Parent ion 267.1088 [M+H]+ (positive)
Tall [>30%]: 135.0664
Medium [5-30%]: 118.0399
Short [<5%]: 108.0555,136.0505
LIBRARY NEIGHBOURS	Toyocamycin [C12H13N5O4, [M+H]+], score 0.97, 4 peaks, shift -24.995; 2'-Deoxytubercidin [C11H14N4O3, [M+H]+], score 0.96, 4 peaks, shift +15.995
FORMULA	C11H14N4O4
CLASS	Nucleosides, nucleotides, and analogues > Pyrrolopyrimidine nucleosides and nucleotides
NAME	tubercidin
SMILES	Nc1ncnc2c1ccn2C1OC(CO)C(O)C1O
INSTRUMENT	Orbitrap ID-X
COLLISION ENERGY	60% (normalized)
